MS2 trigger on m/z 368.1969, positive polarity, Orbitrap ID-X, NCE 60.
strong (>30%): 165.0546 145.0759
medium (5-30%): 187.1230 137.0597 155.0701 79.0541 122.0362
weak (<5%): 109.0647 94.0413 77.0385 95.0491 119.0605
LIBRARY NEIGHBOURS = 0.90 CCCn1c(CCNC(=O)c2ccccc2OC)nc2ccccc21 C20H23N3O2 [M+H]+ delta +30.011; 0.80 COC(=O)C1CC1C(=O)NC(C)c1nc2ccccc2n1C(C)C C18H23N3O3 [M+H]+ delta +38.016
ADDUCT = [M+H]+
FORMULA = C21H25N3O3
FRAGMENTS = 187.1230 C12H15N2+; 165.0546 C9H9O3+; 145.0759 C9H9N2+; 137.0597 C8H9O2+; 122.0362 C7H6O2+; 109.0647 C7H9O+; 94.0413 C6H6O+; 79.0541 C6H7+
DIAGNOSTIC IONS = 77.0385 = phenyl
SMILES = CCCn1c(C(C)NC(=O)c2ccc(OC)c(OC)c2)nc2ccccc21
